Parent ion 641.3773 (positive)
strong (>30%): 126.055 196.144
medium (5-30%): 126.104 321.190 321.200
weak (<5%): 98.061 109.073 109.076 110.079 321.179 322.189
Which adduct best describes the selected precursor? [2M+H]+
Best-fit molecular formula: C16H24N4O3
Main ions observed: 321.190 C16H25N4O3+; 196.144 C10H18N3O+; 126.104 C6H12N3+; 126.055 C6H8NO2+; 98.061 C5H8NO+
Candidate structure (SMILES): CC(C)c1nc(C2CCN(C(=O)C3CCNC(=O)C3)CC2)no1
Instrument: Bruker timsTOF Pro 2
Which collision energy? 60 eV
CCS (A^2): 253.8
